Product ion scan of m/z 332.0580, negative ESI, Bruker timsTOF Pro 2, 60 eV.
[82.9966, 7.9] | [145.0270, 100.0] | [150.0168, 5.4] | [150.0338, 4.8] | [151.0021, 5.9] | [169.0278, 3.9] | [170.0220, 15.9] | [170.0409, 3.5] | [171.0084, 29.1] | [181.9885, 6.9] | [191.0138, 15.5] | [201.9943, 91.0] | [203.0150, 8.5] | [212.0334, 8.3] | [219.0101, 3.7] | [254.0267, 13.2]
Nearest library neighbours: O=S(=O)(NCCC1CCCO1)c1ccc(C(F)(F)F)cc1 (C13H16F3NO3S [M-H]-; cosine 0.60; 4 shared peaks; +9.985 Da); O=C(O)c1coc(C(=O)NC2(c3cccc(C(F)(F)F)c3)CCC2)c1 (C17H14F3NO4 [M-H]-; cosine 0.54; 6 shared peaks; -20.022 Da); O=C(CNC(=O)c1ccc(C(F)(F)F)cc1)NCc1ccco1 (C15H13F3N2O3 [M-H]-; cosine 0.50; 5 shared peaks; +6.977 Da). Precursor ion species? [M-H]-. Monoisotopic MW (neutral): 333.0646. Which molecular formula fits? C14H14F3NO3S. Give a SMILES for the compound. COC(=O)C1(NC(=O)c2ccc(C(F)(F)F)cc2)CCSC1.
